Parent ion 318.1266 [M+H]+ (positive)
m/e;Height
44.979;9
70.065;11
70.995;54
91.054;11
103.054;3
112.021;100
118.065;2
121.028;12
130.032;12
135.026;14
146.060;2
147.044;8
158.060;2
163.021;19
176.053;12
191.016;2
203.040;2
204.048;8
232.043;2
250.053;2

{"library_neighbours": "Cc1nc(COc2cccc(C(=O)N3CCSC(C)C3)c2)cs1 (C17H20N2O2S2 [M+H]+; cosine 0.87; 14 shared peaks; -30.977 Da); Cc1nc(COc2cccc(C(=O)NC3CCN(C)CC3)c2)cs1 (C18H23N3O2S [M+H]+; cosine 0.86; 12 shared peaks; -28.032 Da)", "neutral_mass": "317.1198", "formula": "C16H19N3O2S", "fragments": "130.032 C5H8NOS+; 121.028 C7H5O2+; 112.021 C5H6NS+", "diagnostic_ions": "70.065 = pyrrolinium (proline/pyrrolidine immonium)", "smiles": "Cc1nc(COc2cccc(C(=O)NC3CCNC3)c2)cs1", "instrument": "Orbitrap ID-X", "collision_energy": "60% (normalized)"}
